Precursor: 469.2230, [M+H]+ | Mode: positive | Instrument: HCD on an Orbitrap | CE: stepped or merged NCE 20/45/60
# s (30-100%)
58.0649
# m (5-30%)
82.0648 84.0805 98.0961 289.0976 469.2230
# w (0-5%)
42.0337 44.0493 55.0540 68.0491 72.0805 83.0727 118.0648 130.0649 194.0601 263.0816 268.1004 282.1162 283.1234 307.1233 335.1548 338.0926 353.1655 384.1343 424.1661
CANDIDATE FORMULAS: C21H38Cl2N2O5 (-0.1 ppm), C28H28N4O3 (-0.9 ppm), C13H35ClFN8O5P (+3.6 ppm); 97 CHNOPSFCl formulas within 5 ppm
FORMULA: C28H28N4O3
NAME: Ruboxistaurin
SMILES: CN(C)CC1CCn2cc(c3ccccc32)C2=C(C(=O)NC2=O)c2cn(c3ccccc23)CCO1
